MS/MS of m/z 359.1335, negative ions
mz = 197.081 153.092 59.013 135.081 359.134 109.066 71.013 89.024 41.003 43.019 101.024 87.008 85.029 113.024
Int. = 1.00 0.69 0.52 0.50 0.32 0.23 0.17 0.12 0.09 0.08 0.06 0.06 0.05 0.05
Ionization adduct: [M-H]-. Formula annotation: C16H24O9. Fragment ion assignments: 197.081 C10H13O4-; 153.092 C9H13O2-; 59.013 C2H3O2-. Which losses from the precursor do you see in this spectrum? C6H10O5 (an anhydrohexose) to 197.081. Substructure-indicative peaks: 59.013 = acetate or sugar cross-ring ion. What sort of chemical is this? Terpene glycosides. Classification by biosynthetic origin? Terpenoids; Monoterpenoids. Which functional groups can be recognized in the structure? carboxylic acid; alcohol; glycoside. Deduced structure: CC1CCC2C(C(=O)O)=COC(OC3OC(CO)C(O)C(O)C3O)C12. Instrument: Orbitrap ID-X. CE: merged NCE 20/30/60.
